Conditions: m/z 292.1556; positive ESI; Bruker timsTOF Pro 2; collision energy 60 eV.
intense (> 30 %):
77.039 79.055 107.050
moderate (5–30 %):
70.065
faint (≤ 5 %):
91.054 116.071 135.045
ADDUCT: [M+H]+
NEUTRAL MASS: 291.1471
PRECURSOR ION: C16H22NO4+
FRAGMENTS: 135.045 C8H7O2+, 107.050 C7H7O+, 79.055 C6H7+, 77.039 C6H5+, 70.065 C4H8N+
FORMULA: C16H21NO4
RDBE: 7
GROUPS: carboxylic acid, amide, benzene ring, pyrrolidine
SMILES: CC(C)Oc1ccccc1CC(=O)N1CCCC1C(=O)O
NAME: 1-{2-[2-(propan-2-yloxy)phenyl]acetyl}pyrrolidine-2-carboxylic acid
